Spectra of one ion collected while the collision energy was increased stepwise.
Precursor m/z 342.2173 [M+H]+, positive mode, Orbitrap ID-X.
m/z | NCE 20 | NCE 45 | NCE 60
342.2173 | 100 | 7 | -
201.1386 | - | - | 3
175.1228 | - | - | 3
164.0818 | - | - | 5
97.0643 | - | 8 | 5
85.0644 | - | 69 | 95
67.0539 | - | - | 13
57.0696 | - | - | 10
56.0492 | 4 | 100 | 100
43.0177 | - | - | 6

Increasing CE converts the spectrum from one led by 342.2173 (C20H28N3O2+) to one led by 56.0492 (C3H6N+).
Fragments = 85.0644 C5H9O+, 67.0539 C5H7+, 56.0492 C3H6N+
Formula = C20H27N3O2
Smiles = CC(C)(C)c1nc2ccccc2n1C1CN(C(=O)C2CCCCO2)C1
Name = 2-tert-butyl-1-[1-(oxane-2-carbonyl)azetidin-3-yl]-1H-1,3-benzodiazole
